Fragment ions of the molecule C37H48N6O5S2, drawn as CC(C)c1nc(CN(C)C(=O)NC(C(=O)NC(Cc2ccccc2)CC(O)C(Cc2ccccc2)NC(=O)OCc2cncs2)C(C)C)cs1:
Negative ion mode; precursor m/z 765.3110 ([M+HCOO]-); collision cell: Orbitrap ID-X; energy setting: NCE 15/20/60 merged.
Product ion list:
98.0117   4
141.0665   55 <C6H9N2O2->
169.0800   5 <C8H13N2S->
208.1083   4
390.2167   4
434.2067   100
604.2941   51
